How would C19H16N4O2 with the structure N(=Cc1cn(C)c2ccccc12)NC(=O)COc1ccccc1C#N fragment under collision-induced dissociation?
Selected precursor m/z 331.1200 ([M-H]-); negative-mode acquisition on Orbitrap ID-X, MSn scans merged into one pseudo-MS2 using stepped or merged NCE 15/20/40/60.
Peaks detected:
118.030 <100>  117.046 <23>  90.035 <15>  175.051 <7>  41.998 <6>  50.003 <4>  331.119 <4>  273.114 <3>  64.019 <2>
